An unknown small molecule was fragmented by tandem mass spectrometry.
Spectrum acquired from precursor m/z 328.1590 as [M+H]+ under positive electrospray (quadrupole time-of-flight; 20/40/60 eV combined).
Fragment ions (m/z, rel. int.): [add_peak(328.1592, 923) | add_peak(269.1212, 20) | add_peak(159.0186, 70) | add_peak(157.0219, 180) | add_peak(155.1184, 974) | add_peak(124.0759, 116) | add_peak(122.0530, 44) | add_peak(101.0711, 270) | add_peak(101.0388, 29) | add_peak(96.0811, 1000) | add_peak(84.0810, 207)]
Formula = C16H23ClFN3O
Smiles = CNC(=O)CN1CCC(NCc2c(F)cc(C)cc2Cl)CC1
